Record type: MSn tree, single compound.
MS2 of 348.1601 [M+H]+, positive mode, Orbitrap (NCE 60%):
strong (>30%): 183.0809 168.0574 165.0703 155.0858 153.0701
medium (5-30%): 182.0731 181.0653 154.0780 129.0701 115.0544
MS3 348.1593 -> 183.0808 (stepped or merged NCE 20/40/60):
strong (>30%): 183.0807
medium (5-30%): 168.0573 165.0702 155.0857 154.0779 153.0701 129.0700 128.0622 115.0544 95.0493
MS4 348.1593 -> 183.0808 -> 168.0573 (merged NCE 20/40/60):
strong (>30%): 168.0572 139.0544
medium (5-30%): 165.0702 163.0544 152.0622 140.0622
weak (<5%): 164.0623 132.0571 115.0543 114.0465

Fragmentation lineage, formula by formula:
C22H22NO3+ -(C9H11NO2)-> C13H11O+ -(CH3)-> C12H8O+
{"formula": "C22H21NO3", "class": "Benzene and substituted derivatives / Phenylmethylamines", "smiles": "O=C(O)CCc1ccc(NCc2cccc(Oc3ccccc3)c2)cc1"}
